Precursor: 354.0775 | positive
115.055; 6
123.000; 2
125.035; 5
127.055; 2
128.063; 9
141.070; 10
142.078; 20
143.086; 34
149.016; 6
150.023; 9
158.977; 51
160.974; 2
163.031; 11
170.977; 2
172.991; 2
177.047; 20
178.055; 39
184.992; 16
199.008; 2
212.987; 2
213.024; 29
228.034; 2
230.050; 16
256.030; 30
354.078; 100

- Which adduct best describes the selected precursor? [M+H]+
- Assigned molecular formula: C16H17Cl2N3O2
- Elucidated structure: Cc1nnc(CC(=O)N2CCC(c3c(Cl)cccc3Cl)CC2)o1
- Which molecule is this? 1-[4-(2,6-dichlorophenyl)piperidin-1-yl]-2-(5-methyl-1,3,4-oxadiazol-2-yl)ethan-1-one
- Instrument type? Bruker timsTOF Pro 2
- Energy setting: 20/40/60 eV combined
- CCS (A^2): 183.2
